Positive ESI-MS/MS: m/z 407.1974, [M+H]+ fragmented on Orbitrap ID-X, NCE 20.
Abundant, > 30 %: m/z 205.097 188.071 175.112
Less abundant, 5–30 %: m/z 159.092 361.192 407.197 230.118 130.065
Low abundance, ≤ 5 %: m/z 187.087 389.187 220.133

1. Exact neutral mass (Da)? 406.1893
2. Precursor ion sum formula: C24H27N2O4+
3. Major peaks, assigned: 205.097 C11H13N2O2+, 188.071 C11H10NO2+, 175.112 C12H15O+
4. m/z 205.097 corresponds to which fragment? C11H13N2O2+
5. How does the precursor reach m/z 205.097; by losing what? C13H14O2
6. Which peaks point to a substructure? 159.092 = tryptophan immonium; 130.065 = indolylmethyl (quinolinium)
7. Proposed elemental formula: C24H26N2O4
8. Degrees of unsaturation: 13
9. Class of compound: Organic acids and derivatives / Carboxylic acids and derivatives
10. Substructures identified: carboxylic acid; amide; benzene ring; indole
11. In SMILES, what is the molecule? CC1(C)CCc2cc(CC(=O)NC(Cc3c[nH]c4ccccc34)C(=O)O)ccc2O1
